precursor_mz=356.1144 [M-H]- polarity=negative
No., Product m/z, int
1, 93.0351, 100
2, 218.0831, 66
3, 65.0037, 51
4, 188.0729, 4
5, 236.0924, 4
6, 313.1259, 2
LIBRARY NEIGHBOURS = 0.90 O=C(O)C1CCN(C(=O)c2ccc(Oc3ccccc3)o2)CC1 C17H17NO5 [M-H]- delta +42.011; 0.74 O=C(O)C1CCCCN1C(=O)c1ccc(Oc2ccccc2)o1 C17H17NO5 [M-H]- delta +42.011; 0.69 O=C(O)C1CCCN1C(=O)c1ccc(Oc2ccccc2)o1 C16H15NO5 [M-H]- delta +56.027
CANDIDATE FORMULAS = C19H19NO6 (+1.2 ppm), C11H22F2N5O2PS (+4.7 ppm), C11H20FN3O9 (+9.3 ppm); 74 CHNOPSFCl formulas within 10 ppm
FORMULA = C19H19NO6
SMILES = O=C(c1ccc(Oc2ccccc2)o1)N1CC2COCCC2(C(=O)O)C1
INSTRUMENT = Bruker timsTOF Pro 2
COLLISION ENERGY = 40 eV
CCS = 181.9
